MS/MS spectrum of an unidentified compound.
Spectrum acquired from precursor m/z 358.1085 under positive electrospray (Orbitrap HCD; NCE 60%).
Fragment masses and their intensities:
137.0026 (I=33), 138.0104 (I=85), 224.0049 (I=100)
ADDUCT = [M+Na]+
NEUTRAL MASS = 335.1191
FORMULA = C17H21NO4S
GROUPS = amide, alcohol, benzene ring, thiophene
SMILES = c1ccc(C)c(OCC(=O)NCC(OCCO)c2ccsc2)c1
